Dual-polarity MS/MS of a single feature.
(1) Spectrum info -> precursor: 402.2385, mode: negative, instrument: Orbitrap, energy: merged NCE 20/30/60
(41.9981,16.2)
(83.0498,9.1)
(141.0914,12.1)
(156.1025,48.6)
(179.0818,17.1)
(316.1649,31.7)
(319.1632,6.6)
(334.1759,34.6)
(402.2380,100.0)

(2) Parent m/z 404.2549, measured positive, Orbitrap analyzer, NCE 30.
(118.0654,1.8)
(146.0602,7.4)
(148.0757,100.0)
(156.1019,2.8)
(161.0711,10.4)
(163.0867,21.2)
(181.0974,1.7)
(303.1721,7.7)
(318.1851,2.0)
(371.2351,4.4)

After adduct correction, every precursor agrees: 403.2458 from 402.2385 as [M-H]-, 403.2476 from 404.2549 as [M+H]+.
Q: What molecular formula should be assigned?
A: C22H33N3O4
Q: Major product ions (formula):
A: from the [M+H]+ precursor, 303.1721 C17H23N2O3+; 163.0867 C9H11N2O+; 161.0711 C9H9N2O+; 148.0757 C9H10NO+; 146.0602 C9H8NO+
Q: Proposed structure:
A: c1cc(CNC(C(=O)OC2CCCC2)C2CCCCC2)cnc1CCC(=O)NO
Q: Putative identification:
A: HDAC-IN-3
